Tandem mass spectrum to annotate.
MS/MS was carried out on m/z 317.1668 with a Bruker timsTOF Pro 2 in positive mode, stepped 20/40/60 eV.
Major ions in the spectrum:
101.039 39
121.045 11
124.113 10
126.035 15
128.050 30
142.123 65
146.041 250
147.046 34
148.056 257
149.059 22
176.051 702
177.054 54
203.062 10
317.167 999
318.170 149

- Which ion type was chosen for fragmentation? [M+H]+
- Predicted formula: C18H21FN2O2
- Translate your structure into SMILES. CC1(C)CN(C(=O)c2cnc3ccc(F)cc3c2)CC(C)(C)O1
